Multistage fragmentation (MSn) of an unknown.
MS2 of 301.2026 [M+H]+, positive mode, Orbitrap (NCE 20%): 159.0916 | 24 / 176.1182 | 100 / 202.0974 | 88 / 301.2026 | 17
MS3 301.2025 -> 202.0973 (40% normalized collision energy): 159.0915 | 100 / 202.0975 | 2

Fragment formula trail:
C17H25N4O+ -(C6H13N)-> C11H12N3O+
- What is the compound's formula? C17H24N4O
- Can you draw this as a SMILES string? Cc1ccc2c(c1)nc(CNC(=O)NCC1CCCC1)n2C
